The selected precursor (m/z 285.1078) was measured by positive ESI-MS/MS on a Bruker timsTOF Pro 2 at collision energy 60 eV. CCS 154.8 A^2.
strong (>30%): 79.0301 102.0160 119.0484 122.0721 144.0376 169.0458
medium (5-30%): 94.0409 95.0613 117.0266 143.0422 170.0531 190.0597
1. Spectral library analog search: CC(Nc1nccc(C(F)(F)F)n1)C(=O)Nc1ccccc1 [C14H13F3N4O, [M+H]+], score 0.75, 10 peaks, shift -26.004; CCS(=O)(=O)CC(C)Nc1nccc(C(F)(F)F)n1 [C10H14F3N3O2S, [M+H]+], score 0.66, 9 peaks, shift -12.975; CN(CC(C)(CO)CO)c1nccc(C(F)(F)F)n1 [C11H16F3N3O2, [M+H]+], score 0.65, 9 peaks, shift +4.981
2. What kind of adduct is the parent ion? [M+H]+
3. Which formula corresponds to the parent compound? C11H11F3N6
4. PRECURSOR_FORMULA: C11H12F3N6+
5. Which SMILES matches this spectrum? FC(F)(F)c1ccnc(NCCNc2cnccn2)n1
